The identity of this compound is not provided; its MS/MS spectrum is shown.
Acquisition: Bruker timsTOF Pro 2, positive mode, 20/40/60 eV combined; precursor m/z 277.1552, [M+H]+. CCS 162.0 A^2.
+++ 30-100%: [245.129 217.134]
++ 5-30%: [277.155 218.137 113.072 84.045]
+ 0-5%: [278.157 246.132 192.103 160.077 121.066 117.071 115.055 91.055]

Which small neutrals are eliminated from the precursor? CH4O (methanol) to 245.129
Molecular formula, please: C15H20N2O3
What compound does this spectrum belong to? methyl 3-[(azetidine-1-carbonyl)amino]-2-methyl-2-phenylpropanoate
SMILES: O=C(OC)C(C)(CNC(=O)N1CCC1)c1ccccc1
